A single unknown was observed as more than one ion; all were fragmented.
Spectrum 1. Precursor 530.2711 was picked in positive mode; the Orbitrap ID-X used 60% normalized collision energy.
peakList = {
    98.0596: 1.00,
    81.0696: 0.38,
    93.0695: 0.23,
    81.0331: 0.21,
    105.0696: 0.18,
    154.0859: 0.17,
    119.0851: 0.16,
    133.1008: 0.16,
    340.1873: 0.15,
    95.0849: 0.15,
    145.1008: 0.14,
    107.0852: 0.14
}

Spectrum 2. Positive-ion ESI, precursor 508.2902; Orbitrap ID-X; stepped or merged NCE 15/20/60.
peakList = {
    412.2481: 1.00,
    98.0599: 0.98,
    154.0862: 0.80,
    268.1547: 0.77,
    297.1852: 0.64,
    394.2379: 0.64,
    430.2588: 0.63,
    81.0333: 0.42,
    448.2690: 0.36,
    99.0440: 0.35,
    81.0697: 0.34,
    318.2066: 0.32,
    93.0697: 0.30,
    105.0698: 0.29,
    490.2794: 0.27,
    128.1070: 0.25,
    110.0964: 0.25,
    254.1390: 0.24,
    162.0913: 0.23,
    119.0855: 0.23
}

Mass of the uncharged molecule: 507.2819 from 530.2711 as [M+Na]+, 507.2829 from 508.2902 as [M+H]+.
formula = C27H41NO8
fragments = from the [M+H]+ precursor, 412.2481 C25H34NO4+, 297.1852 C20H25O2+, 268.1547 C14H22NO4+, 154.0862 C8H12NO2+, 98.0599 C5H8NO+
class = Fatty Acyls
np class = Fatty acids; Fatty amides; N-acyl amines
smiles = CC(=O)OC(C)C=CC(=O)NC1CC(C)C(CC=C(C)C=CC2OC(C)(O)CC3(CO3)C2O)OC1C
